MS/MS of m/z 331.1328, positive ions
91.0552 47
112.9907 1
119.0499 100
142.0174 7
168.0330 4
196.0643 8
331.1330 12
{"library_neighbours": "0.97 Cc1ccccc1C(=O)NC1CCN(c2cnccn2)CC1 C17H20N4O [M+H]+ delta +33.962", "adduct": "[M+H]+", "formula": "C17H19ClN4O", "fragments": "196.0643 C9H11ClN3+; 119.0499 C8H7O+; 91.0552 C7H7+", "rdbe": "10", "smiles": "Cc1ccccc1C(=O)NC1CCN(c2ncc(Cl)cn2)CC1", "instrument": "Bruker timsTOF Pro 2", "collision_energy": "20/40/60 eV combined", "ccs": "177.6"}
